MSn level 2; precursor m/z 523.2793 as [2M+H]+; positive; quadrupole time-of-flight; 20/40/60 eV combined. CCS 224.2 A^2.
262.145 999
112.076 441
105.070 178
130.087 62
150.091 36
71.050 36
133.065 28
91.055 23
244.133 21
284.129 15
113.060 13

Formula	C15H19NO3
Groups	carboxylic acid, amide, benzene ring
Name	2-[3-(3-phenylpropanamido)cyclobutyl]acetic acid
Smiles	O=C(O)CC1CC(NC(=O)CCc2ccccc2)C1
